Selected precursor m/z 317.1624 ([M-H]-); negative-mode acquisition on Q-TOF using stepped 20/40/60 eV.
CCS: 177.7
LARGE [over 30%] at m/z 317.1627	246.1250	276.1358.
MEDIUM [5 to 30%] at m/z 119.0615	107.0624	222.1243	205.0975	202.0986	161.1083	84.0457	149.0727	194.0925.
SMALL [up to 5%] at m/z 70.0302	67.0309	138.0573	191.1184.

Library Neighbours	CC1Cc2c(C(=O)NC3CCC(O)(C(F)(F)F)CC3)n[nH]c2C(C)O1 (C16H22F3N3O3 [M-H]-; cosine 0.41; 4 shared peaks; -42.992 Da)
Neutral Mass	318.1692
Formula	C16H22N4O3
Smiles	Cc1cc(CNC(=O)C2CCOC2c2ccnn2C(C)C)on1
